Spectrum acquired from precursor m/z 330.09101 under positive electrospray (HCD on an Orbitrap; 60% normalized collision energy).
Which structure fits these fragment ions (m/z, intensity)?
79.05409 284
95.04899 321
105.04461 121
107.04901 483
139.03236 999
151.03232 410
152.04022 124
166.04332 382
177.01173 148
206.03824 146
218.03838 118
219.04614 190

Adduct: [M+H]+
Precursor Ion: C16H16N3O3S+
Fragments: 166.04332 C7H8N3S+, 151.03232 C7H7N2S+, 139.03236 C6H7N2S+, 107.04901 C7H7O+, 95.04899 C6H7O+
Formula: C16H15N3O3S
Rdbe: 11
Groups: amide; benzene ring; thiazole; pyrimidine
Smiles: Cc1nc2scc(C)n2c(=O)c1NC(=O)COc1ccccc1
